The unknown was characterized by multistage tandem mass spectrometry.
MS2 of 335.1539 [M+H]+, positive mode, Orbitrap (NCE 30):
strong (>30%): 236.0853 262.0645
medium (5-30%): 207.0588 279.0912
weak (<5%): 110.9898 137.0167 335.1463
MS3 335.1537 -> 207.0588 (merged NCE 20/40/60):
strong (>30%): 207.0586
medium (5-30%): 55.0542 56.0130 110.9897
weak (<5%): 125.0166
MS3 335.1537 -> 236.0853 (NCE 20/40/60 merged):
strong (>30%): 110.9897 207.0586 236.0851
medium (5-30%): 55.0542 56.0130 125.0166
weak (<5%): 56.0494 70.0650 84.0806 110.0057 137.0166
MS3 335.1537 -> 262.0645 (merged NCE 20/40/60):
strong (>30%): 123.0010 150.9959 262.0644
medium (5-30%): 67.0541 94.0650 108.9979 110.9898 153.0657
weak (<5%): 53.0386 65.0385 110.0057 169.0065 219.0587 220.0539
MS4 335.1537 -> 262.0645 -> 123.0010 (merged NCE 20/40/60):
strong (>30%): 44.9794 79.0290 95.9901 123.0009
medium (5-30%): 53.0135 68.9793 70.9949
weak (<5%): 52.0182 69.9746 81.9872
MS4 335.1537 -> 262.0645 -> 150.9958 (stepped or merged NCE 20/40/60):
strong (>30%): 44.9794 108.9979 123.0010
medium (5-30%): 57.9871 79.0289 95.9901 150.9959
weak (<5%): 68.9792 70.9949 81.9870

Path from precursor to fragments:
C16H23N4O2S+ -(C6H12N2O)-> C10H11N2OS+
C16H23N4O2S+ -(C5H9NO)-> C11H14N3OS+
C16H23N4O2S+ -(C4H11N)-> C12H12N3O2S+ -(C7H9NO2)-> C5H3N2S+
C16H23N4O2S+ -(C4H11N)-> C12H12N3O2S+ -(C6H9NO)-> C6H3N2OS+
- What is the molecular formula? C16H22N4O2S
- Which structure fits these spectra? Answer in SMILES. C1CCC(c2nnc(-c3ccsc3)o2)CN1C(=O)NC(C)(C)C
